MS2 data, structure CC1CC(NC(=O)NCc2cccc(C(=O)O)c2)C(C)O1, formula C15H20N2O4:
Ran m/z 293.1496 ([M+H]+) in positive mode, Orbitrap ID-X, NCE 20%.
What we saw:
72.0804:11 C4H10N+
74.0596:51 C3H8NO+
99.0800:9 C6H11O+
116.1065:100 C6H14NO+
135.0437:7 C8H7O2+
152.0702:8 C8H10NO2+
195.0762:6 C9H11N2O3+
293.1497:51 C15H21N2O4+
